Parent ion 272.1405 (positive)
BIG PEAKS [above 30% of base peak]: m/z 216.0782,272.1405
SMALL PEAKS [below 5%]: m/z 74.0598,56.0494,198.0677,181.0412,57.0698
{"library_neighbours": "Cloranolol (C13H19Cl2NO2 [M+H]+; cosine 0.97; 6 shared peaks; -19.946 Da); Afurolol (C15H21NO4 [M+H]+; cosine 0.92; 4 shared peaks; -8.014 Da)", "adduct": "[M+H]+", "formula": "C14H22ClNO2", "fragments": "216.0782 C10H15ClNO2+; 198.0677 C10H13ClNO+; 74.0598 C3H8NO+; 56.0494 C3H6N+", "smiles": "c1(Cl)ccc(C)cc1OCC(O)CNC(C)(C)C", "name": "Bupranolol", "instrument": "Orbitrap ID-X", "collision_energy": "20% (normalized)"}
